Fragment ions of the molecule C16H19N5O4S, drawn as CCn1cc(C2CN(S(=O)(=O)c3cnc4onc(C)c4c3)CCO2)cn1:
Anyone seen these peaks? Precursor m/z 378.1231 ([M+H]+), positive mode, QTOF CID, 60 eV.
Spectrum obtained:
  78.035 = 26
  80.050 = 44
  81.045 = 19
  95.024 = 19
  95.061 = 43
  97.040 = 37
  97.077 = 25
  105.045 = 20
  106.030 = 34
  107.061 = 19
  108.045 = 17
  109.077 = 35
  121.077 = 21
  123.056 = 40
  123.092 = 60
  125.072 = 100
  133.040 = 57
  134.048 = 24
  150.103 = 56
  151.051 = 18
CCS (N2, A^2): 190.4
